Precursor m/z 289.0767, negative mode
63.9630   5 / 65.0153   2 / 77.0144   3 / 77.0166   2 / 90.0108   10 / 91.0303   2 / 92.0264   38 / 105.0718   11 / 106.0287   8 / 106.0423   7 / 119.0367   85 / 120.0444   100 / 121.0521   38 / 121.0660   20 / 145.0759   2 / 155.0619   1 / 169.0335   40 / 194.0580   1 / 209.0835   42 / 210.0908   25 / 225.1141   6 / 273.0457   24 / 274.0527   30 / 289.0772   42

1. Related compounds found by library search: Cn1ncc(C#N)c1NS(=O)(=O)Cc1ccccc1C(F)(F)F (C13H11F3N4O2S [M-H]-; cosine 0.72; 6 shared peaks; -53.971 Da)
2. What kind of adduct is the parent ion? [M-H]-
3. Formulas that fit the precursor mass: C13H14N4O2S (+0.8 ppm), C9H17ClF2N2O4 (-1.8 ppm), C10H18ClF3N2S (+2.9 ppm); 48 CHNOPSFCl formulas within 10 ppm
4. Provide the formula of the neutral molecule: C13H14N4O2S
5. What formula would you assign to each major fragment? 274.0527 C12H10N4O2S-; 169.0335 C8H9O2S-; 121.0521 C5H5N4-; 119.0367 C5H3N4-; 92.0264 C4H2N3-
6. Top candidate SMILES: CCc1cccc(S(=O)(=O)Nc2c(C#N)cnn2C)c1
7. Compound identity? N-(4-cyano-1-methyl-1H-pyrazol-5-yl)-3-ethylbenzene-1-sulfonamide
8. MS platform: Bruker timsTOF Pro 2
9. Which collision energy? 40 eV
10. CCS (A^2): 162.5
